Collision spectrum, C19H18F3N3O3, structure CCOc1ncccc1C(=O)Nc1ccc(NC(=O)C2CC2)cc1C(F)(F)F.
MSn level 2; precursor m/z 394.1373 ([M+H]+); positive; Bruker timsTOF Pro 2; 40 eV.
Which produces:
122.024 100
150.055 32
326.094 17
348.096 14
306.088 10
94.029 10
210.066 5
260.063 5
238.061 4
354.124 4
245.090 4
280.069 4
211.074 3
278.054 3
CCS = 190.3
